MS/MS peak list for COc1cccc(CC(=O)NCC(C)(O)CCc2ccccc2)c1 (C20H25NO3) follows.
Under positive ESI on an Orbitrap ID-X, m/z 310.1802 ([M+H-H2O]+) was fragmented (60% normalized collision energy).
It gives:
67.0538 (4) = C5H7+, 70.0647 (7) = C4H8N+, 91.0538 (75) = C7H7+, 105.0694 (41) = C8H9+, 115.0540 (5) = C9H7+, 117.0694 (79) = C9H9+, 121.0642 (100) = C8H9O+, 130.0771 (16) = C10H10+, 143.0850 (11) = C11H11+, 145.1007 (85) = C11H13+
